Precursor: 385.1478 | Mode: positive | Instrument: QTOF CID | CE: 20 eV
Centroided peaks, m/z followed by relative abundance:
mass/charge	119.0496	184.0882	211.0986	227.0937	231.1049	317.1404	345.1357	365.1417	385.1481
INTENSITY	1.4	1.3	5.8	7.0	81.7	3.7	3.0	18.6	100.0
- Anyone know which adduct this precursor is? [M+H]+
- Molecular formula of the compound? C20H18F2N4O2
- In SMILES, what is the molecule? O=C(Cc1ccccc1OC(F)F)Nc1cccc(-c2nc(C3CC3)n[nH]2)c1
- Record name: N-[3-(3-cyclopropyl-1H-1,2,4-triazol-5-yl)phenyl]-2-[2-(difluoromethoxy)phenyl]acetamide
